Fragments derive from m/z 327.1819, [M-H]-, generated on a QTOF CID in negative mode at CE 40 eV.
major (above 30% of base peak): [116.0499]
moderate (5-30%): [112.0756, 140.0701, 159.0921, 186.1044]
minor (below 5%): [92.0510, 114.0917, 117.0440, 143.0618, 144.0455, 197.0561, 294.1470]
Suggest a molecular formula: C18H24N4O2. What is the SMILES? CC(NC(=O)NC1CCCCC1O)c1ccccc1-n1cccn1.
